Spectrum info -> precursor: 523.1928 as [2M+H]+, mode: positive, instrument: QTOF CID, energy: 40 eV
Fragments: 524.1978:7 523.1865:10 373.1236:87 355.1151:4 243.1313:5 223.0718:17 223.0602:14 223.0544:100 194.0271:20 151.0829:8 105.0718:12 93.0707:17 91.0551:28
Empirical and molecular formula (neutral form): C13H15N3OS. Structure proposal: CC(C)NC(=O)Cc1csc(-c2ccccn2)n1.
